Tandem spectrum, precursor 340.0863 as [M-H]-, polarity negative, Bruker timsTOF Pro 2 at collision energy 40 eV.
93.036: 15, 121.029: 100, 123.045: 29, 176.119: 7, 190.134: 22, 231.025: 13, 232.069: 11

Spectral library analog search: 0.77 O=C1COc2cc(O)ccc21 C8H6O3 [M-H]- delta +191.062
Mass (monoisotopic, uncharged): 341.0933
Which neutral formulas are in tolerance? C15H19NO6S (+0.8 ppm), C8H14ClF2N9O2 (+2.6 ppm), C12H16F4N3O2P (+5.7 ppm), C8H19F3N3O6P (-8.2 ppm), C15H20ClN3O2S (-8.5 ppm); 78 CHNOPSFCl formulas within 10 ppm
Molecular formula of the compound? C15H19NO6S
Write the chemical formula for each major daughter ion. 123.045 C7H7O2-, 121.029 C7H5O2-, 93.036 C6H5O-
RDB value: 7
Which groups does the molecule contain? carboxylic acid; methoxy; sulfonamide; benzene ring; pyrrolidine
Annotated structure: O=S(=O)(c1c(OC)cccc1OC)N1C2CCC1C(C(=O)O)C2
